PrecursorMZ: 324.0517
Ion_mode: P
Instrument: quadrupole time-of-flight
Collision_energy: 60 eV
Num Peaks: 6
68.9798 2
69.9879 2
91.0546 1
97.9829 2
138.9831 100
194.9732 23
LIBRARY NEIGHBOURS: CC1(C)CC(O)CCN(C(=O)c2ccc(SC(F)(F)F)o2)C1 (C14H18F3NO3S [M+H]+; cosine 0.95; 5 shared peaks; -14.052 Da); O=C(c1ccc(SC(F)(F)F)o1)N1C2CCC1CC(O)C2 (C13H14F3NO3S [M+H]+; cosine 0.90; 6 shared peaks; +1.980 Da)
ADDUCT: [M+H]+
FORMULA: C12H12F3NO4S
SMILES: S(c1ccc(C(=O)NCC2(C(=O)OC)CC2)o1)C(F)(F)F
NAME: methyl 1-[({5-[(trifluoromethyl)sulfanyl]furan-2-yl}formamido)methyl]cyclopropane-1-carboxylate
